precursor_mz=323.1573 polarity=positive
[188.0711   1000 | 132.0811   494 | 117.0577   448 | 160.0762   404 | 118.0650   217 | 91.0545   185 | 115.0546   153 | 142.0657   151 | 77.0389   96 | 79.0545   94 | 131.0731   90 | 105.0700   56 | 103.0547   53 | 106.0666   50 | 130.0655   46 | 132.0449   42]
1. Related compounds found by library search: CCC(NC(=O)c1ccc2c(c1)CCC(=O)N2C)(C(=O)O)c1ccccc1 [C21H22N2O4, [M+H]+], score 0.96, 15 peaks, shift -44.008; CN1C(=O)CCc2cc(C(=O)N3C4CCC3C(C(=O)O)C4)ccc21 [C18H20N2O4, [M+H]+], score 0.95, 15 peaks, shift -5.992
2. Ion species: [M+H]+
3. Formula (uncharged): C17H20F2N2O2
4. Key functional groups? amide; lactam; benzene ring
5. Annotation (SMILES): CN1C(=O)CCc2cc(C(=O)NCC3CCCC3(F)F)ccc21
6. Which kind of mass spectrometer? Bruker timsTOF Pro 2
7. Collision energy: 60 eV
8. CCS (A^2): 177.8
